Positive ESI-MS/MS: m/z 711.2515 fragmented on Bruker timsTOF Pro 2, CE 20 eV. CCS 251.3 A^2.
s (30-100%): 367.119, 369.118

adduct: [2M+Na]+
neutral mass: 344.1303
formula: C16H22ClFN2O3
fragments: 367.119 C16H22ClFN2NaO3+
